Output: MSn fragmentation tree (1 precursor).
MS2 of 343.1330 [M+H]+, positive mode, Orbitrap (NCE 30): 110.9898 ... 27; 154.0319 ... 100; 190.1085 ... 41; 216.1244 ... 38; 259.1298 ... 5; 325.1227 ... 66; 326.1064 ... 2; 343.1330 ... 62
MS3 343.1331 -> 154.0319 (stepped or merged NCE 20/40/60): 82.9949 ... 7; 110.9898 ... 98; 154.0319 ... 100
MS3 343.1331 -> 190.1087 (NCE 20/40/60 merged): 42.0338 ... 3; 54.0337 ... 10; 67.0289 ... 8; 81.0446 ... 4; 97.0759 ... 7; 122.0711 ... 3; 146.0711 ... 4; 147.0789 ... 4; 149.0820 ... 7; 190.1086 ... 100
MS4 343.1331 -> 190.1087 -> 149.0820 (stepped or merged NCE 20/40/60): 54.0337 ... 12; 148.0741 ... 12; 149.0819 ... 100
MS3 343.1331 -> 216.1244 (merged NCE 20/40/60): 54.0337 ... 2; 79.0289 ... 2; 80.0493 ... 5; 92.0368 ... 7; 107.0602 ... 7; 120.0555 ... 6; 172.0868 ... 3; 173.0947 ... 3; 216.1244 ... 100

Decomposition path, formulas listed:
C16H19N6OS+ -(C9H11N5)-> C7H8NOS+
C16H19N6OS+ -(C7H7NOS)-> C9H12N5+ -(C2H3N)-> C7H9N4+
C16H19N6OS+ -(C5H5NOS)-> C11H14N5+
{"formula": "C16H18N6OS", "smiles": "Cc1cc(C)n(-c2ccc(NCCNC(=O)c3cccs3)nn2)n1", "name": "N-(2-((6-(3,5-dimethyl-1H-pyrazol-1-yl)pyridazin-3-yl)amino)ethyl)thiophene-2-carboxamide"}
